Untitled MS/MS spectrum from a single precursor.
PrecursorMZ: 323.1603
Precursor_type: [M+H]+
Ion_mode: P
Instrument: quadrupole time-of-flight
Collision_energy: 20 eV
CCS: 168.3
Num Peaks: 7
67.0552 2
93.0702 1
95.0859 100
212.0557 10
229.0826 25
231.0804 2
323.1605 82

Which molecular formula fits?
C14H24F2N2O2S
Can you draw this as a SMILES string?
O=S(=O)(C(F)F)N1CCC(CNC2CCC3CC2C3)CC1
